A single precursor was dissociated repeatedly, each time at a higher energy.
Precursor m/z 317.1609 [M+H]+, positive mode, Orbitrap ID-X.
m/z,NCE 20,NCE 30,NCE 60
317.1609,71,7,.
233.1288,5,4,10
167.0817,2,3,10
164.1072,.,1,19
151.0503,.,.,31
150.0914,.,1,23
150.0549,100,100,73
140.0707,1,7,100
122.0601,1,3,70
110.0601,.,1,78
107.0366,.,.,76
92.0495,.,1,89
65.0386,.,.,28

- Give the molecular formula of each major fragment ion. 151.0503 C7H7N2O2+, 150.0549 C8H8NO2+, 122.0601 C7H8NO+, 110.0601 C6H8NO+, 107.0366 C6H5NO+, 92.0495 C6H6N+, 65.0386 C5H5+
- Elemental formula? C16H20N4O3
- Annotated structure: COc1cncc(C(=O)NC2CCCC2Oc2cn[nH]c2)c1C
